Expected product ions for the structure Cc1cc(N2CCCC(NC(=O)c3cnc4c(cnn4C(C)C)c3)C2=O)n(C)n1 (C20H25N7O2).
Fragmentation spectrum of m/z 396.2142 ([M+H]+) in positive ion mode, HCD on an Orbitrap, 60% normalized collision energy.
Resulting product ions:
146.0345:100 C7H4N3O+
164.1179:82 C9H14N3+
188.0818:41 C10H10N3O+
151.1099:33 C8H13N3+
123.0786:20 C6H9N3+
166.1339:15 C9H16N3+
124.0865:14 C6H10N3+
150.1022:14 C8H12N3+
